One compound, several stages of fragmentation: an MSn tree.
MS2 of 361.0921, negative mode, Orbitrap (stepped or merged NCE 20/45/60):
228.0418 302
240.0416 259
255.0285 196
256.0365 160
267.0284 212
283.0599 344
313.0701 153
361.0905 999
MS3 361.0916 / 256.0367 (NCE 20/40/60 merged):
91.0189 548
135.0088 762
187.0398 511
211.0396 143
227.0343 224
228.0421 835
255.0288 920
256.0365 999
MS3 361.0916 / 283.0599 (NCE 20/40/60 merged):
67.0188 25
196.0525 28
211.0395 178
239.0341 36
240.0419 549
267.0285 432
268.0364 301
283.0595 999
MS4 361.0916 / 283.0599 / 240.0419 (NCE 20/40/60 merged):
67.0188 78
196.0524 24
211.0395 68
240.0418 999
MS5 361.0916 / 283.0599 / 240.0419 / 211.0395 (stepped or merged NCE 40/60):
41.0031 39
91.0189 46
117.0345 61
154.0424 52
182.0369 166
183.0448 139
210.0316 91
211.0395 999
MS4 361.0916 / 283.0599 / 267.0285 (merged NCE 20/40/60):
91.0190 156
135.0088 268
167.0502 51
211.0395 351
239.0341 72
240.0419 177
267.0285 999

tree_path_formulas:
C18H17O8-, minus C4H9O3 gives C14H8O5-
C18H17O8-, minus C2H6O3 gives C16H11O5-, minus C2H3O gives C14H8O4-, minus CHO gives C13H7O3-
C18H17O8-, minus C2H6O3 gives C16H11O5-, minus CH4 gives C15H7O5-
ADDUCT: [M-H]-
FORMULA: C18H18O8
CLASS: Benzopyrans / 1-benzopyrans
NP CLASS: Polyketides > Xanthones > Methyl xanthones
NAME: Secosterigmatocystin
SMILES: c12cccc(O)c1c(=O)c1c(OC)cc(O)c(C(CO)C(O)CO)c1o2
